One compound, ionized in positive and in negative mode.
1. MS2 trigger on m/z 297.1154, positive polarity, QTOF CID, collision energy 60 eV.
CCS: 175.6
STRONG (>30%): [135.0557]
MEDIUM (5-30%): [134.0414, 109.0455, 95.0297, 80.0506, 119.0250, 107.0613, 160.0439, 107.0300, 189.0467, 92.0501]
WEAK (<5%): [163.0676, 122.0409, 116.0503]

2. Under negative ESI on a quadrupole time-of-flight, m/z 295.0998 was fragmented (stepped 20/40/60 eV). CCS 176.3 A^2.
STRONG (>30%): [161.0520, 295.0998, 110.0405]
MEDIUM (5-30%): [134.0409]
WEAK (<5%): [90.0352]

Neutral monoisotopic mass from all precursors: 296.1081 from 297.1154 as [M+H]+, 296.1071 from 295.0998 as [M-H]-.
Q: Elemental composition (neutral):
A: C16H13FN4O
Q: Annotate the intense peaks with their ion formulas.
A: from the [M+H]+ precursor, 160.0439 C9H5FN2+; 135.0557 C7H7N2O+; 119.0250 C6H3N2O+; 109.0455 C7H6F+; 95.0297 C6H4F+
Q: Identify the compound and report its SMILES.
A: Fc1ccc(-n2ccc(C(=O)Nc3cncc(C)c3)n2)cc1
